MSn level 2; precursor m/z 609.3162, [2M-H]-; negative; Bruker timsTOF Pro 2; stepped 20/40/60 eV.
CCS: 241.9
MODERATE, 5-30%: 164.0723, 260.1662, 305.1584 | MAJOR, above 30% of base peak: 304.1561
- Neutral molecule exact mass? 305.1627
- Empirical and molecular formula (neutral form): C17H23NO4
- Structure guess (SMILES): CC1CCCCC1OCC(=O)NCc1cccc(C(=O)O)c1
